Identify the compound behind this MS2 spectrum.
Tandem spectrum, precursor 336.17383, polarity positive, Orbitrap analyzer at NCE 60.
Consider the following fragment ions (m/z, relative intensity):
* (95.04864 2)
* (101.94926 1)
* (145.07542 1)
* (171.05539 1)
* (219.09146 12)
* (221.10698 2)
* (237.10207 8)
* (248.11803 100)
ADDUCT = [M+H]+
FORMULA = C17H25N3O2S
SMILES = Cn1cccc(C(=O)N2CCCN(C3CCSCC3)CC2)c1=O
